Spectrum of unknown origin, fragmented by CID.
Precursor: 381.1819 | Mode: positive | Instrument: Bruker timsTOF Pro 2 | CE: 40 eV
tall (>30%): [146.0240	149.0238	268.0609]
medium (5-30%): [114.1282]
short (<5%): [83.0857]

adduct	[M+H]+
neutral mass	380.1736
precursor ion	C22H25N2O4+
fragments	268.0609 C15H10NO4+; 149.0238 C8H5O3+; 146.0240 C8H4NO2+; 114.1282 C7H16N+
formula	C22H24N2O4
rdbe	12
groups	amide; benzene ring
smiles	CN(C(=O)c1ccccc1NC(=O)c1cccc2c1OCO2)C1CCCCC1
name	N-{2-[cyclohexyl(methyl)carbamoyl]phenyl}-1,3-dioxaindane-4-carboxamide
